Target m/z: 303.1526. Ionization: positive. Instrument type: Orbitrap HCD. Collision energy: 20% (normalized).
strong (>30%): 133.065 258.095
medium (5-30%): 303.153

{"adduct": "[M+H]+", "neutral_mass": "302.1453", "formula": "C17H22N2OS", "fragments": "258.095 C15H16NOS+; 133.065 C9H9O+", "smiles": "Cc1ccc(C(=O)NCC(c2ccsc2)N(C)C)cc1C"}
